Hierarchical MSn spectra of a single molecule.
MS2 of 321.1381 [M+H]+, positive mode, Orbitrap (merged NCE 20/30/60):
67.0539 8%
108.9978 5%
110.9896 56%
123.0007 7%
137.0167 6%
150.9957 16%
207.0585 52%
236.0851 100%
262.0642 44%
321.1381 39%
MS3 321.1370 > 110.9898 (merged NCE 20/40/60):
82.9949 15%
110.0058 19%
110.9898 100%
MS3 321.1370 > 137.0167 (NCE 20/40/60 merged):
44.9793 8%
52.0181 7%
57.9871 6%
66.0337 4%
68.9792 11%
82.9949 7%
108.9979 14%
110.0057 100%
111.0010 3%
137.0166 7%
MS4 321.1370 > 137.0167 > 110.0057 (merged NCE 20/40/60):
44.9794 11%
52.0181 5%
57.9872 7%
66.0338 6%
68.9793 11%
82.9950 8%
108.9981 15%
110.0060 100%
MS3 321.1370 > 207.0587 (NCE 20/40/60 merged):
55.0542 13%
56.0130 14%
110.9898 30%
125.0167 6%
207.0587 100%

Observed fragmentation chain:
C15H21N4O2S+ -(C9H16N2O2)-> C6H5N2S+ -(CHN)-> C5H4NS+
C15H21N4O2S+ -(C5H10N2O)-> C10H11N2OS+
Neutral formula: C15H20N4O2S
Molecular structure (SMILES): N(C(=O)N1CCCC(c2nnc(-c3cccs3)o2)C1)C(C)C
